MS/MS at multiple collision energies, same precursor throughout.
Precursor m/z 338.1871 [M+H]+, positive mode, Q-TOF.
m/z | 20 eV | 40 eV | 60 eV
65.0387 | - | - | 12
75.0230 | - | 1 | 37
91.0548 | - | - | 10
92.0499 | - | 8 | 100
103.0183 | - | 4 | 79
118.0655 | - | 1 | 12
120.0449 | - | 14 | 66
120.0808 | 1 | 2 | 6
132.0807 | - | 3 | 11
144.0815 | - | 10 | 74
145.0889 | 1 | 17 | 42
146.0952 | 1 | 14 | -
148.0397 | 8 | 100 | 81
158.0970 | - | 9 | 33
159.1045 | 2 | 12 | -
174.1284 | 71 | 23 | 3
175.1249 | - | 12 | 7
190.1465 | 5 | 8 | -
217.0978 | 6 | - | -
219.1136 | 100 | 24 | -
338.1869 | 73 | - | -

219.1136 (C12H15N2O2+) is most intense at low collision energy but is overtaken by 92.0499 (C6H6N+) at high collision energy.
{"fragments": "219.1136 C12H15N2O2+; 175.1249 C11H15N2+; 174.1284 C12H16N+; 159.1045 C11H13N+; 158.0970 C11H12N+; 148.0397 C8H6NO2+; 146.0952 C10H12N+; 145.0889 C10H11N+", "formula": "C20H23N3O2", "smiles": "CCC1CN(C)c2ccccc2CN1C(=O)c1cccc(C(N)=O)c1"}
